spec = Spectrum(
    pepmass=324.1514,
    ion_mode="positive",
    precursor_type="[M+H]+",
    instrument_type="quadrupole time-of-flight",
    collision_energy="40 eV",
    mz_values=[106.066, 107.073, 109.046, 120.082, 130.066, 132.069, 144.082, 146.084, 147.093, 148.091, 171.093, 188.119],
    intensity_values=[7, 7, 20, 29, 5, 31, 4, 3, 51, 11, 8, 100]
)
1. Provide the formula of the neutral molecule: C19H18FN3O
2. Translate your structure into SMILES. Cc1cc(NC(=O)Cc2ccccc2F)n(-c2ccc(C)cc2)n1
